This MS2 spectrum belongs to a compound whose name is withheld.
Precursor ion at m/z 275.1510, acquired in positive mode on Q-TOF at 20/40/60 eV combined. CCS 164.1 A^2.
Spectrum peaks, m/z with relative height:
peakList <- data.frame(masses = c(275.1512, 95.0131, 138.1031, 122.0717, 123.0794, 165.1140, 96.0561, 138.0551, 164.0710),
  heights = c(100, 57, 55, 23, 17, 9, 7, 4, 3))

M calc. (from [M+H]+): 275.1510 - 1.0073 = 274.1437 Da
Mass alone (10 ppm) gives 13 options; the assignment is C14H18N4O2, error +2.7 ppm, RDBE 8.
Which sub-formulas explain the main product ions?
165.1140 C8H13N4+, loss of C6H6O2
164.0710 C9H10NO2+, loss of C5H9N3
138.1031 C7H12N3+, loss of C7H7NO2
138.0551 C7H8NO2+, loss of C7H11N3
122.0717 C6H8N3+, loss of C8H11NO2
96.0561 C4H6N3+, loss of C10H13NO2
95.0131 C5H3O2+, loss of C9H16N4
Fragment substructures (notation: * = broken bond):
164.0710 *CCN(C(=O)c1ccoc1)C(*)C
122.0717 *Cn1c(*)nnc1C(C)C
95.0131 *C(=O)c1ccoc1
Compound: 7-(furan-3-carbonyl)-8-methyl-3-(propan-2-yl)-5H,6H,7H,8H-[1,2,4]triazolo[4,3-a]pyrazine. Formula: C14H18N4O2. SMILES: CC(C)c1nnc2n1CCN(C(=O)c1ccoc1)C2C.
